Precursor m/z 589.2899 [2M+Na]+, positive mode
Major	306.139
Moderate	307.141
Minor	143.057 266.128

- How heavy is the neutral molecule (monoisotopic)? 283.1496
- What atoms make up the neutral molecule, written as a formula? C14H19F2N3O
- What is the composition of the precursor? C28H38F4N6NaO2+
- Substructures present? amide; tertiary amine; pyridine; piperidine
- Structure, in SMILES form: Cc1ccc(NC(=O)C2CCCN(CC(F)F)C2)nc1
- Record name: 1-(2,2-difluoroethyl)-N-(5-methylpyridin-2-yl)piperidine-3-carboxamide
- Instrument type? Bruker timsTOF Pro 2
- Which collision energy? 20/40/60 eV combined
- CCS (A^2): 243.1
